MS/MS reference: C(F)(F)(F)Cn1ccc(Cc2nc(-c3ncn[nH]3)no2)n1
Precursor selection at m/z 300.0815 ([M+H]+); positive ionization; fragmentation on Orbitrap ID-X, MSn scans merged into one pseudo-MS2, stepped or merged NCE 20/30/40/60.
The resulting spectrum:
300.0812:40[C10H9F3N7O+] 191.0426:22 181.0583:48 163.0476:100[C6H6F3N2+] 110.0460:78[C3H4N5+] 94.0525:31 93.0447:15[C5H5N2+] 68.0242:25[C2H2N3+]
